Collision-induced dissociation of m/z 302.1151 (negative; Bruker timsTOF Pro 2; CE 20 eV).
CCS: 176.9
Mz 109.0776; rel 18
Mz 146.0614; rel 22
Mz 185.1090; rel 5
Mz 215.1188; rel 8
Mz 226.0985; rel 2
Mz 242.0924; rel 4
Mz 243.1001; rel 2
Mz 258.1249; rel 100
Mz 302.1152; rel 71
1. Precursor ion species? [M-H]-
2. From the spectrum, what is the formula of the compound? C15H17N3O4
3. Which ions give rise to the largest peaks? 258.1249 C14H16N3O2-; 242.0924 C13H12N3O2-; 109.0776 C6H9N2-
4. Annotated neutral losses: CO2 (carbon dioxide) to 258.1249
5. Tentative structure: COc1cc(NC(=O)c2cc(C(C)C)[nH]n2)ccc1C(=O)O
